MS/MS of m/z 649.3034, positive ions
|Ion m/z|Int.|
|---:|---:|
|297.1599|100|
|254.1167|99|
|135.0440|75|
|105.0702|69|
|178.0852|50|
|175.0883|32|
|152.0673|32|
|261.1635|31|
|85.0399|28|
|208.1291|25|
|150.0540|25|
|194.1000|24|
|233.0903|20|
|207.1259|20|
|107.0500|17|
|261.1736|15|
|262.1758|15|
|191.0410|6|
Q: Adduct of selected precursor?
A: [2M+H]+
Q: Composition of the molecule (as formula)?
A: C19H20N2O3
Q: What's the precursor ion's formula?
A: C38H41N4O6+
Q: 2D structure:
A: Cc1ccccc1C1C(=O)NCCN1Cc1ccc(C(=O)O)cc1
Q: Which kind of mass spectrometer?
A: Bruker timsTOF Pro 2
Q: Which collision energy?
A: 60 eV
Q: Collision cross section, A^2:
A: 244.6
